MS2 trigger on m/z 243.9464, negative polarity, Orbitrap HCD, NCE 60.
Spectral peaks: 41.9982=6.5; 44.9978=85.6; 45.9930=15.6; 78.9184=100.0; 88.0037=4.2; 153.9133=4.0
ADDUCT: [M+HCOO]-
FORMULA: C3H6BrNO4
DIAGNOSTIC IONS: 78.9184 = bromide
RDBE: 1
CLASS: Organic nitro compounds
SMILES: O=[N+]([O-])C(Br)(CO)CO
NAME: bronopol
